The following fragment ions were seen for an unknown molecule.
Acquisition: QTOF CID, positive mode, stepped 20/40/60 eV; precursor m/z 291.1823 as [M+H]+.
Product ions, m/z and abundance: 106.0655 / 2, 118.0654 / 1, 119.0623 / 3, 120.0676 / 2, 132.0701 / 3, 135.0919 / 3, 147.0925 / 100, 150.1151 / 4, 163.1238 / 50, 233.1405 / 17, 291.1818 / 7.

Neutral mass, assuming [M+H]+: 291.1823 - 1.0073 = 290.1750 Da.
A 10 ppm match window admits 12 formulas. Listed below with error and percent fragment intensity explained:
C15H22N4O2 +2.6 ppm, 100%
C8H19FN10O +7.9 ppm, 99%
C10H20F2N8 -9.9 ppm, 34%
Tied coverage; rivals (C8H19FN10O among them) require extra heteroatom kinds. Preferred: C15H22N4O2, +2.6 ppm, RDBE 7.
Breaking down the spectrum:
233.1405 C12H17N4O+, loss of C3H6O
163.1238 C10H15N2+, loss of C5H8N2O2
150.1151 C9H14N2+, loss of C6H9N2O2
147.0925 C9H11N2+, loss of C6H12N2O2
Pretty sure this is c1cccc(N(C)Cc2nc(C(C)OC)no2)c1N(C)C - formula checks out as C15H22N4O2.
